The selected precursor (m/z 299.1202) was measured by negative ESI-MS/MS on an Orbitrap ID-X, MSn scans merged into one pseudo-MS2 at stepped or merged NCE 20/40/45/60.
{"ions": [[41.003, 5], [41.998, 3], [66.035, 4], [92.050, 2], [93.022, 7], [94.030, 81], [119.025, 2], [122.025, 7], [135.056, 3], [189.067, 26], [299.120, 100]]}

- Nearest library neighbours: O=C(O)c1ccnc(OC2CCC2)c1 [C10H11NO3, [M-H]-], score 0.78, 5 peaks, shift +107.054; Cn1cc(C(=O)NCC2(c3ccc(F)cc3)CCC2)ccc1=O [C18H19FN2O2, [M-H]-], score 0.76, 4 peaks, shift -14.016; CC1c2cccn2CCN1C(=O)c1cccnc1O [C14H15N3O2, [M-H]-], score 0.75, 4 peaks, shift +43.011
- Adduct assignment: [M-H]-
- Formula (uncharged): C17H17FN2O2
- Diagnostic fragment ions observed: 41.998 = cyanate
- Unsaturation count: 10
- Identify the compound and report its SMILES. c1c(C(=O)N2CCC(Cc3ccc(F)cc3)C2)cc[nH]c1=O
